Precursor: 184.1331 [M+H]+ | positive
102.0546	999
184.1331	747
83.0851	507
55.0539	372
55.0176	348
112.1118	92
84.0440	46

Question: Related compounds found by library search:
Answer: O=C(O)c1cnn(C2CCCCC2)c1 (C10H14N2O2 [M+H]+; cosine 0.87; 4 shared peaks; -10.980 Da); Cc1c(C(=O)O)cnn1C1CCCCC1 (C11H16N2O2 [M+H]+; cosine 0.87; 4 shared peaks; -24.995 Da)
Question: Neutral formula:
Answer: C10H17NO2
Question: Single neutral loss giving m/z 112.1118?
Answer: C3H4O2
Question: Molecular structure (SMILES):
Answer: C1CCCCC1N1CC(C(=O)O)C1
Question: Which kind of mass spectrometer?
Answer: Orbitrap ID-X
Question: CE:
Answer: NCE 30
